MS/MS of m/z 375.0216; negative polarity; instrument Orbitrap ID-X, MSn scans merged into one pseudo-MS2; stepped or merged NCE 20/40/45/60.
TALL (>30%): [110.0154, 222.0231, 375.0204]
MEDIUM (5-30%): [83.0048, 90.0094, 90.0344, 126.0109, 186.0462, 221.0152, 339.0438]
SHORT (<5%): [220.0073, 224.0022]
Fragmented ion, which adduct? [M-H]-. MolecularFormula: C17H11Cl2FN4O. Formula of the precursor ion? C17H10Cl2FN4O-. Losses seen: ClH (hydrogen chloride) to 339.0438. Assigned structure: O=C(Nc1ccccc1Cl)c1ccc(Nc2nc(Cl)ncc2F)cc1.
